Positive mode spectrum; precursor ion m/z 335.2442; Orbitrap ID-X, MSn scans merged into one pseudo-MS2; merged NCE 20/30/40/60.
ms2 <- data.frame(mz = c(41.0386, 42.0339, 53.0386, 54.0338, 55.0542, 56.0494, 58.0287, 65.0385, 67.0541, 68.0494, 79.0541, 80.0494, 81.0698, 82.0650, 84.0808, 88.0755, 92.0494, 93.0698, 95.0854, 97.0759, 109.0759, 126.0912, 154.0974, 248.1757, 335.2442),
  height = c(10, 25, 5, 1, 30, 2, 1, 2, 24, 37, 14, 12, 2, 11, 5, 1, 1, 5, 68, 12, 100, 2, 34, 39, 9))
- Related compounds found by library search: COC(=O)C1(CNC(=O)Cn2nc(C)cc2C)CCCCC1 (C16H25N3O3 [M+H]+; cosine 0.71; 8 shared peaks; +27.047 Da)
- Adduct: [M+H]+
- Elemental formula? C18H30N4O2
- Tentative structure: Cc1cc(C)n(CC(=O)NCC2(N3CCOCC3)CCCCC2)n1
